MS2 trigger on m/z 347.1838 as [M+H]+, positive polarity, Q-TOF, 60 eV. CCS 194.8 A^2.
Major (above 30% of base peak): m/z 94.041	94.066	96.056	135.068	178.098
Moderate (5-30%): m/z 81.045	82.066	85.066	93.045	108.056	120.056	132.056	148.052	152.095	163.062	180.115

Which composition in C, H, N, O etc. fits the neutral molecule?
C16H22N6O3
Molecular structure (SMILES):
CC1(Cn2cc(C(=O)Nc3cnn(CC4CCCO4)c3)nn2)COC1
